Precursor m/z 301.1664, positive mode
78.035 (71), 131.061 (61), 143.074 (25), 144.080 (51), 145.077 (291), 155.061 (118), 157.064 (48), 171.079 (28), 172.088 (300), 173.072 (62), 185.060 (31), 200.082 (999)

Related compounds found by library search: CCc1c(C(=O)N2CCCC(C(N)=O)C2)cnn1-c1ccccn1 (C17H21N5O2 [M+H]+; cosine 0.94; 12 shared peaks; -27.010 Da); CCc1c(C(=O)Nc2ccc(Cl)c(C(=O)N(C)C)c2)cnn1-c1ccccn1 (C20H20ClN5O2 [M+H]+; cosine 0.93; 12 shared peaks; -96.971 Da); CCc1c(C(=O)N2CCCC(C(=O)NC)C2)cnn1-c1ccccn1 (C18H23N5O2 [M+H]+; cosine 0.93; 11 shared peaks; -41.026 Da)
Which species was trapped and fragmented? [M+H]+
Provide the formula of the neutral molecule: C16H20N4O2
Precursor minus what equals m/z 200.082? C5H11NO
Structure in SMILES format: n1cc(C(=O)NCC2CCCO2)c(CC)n1-c1ccccn1
Instrument: Bruker timsTOF Pro 2
Collision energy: 40 eV
CCS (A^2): 171.2
